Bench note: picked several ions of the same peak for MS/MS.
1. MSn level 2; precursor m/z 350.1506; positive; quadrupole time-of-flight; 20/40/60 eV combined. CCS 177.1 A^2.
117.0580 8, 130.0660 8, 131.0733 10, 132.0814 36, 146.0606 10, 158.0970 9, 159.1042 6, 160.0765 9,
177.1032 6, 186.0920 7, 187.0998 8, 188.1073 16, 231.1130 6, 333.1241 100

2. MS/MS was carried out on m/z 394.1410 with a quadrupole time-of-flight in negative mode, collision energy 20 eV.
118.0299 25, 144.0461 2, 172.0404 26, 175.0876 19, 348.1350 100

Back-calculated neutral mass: 349.1433 from 350.1506 as [M+H]+, 349.1428 from 394.1410 as [M+HCOO]-.
Formula	C20H19N3O3
Fragments	from the [M+H]+ precursor, 333.1241 C20H17N2O3+; 188.1073 C12H14NO+; 146.0606 C9H8NO+; 132.0814 C9H10N+; 131.0733 C9H9N+
Smiles	CC(Oc1ccccc1C#N)C(=O)N1CCCc2c(C(N)=O)cccc21
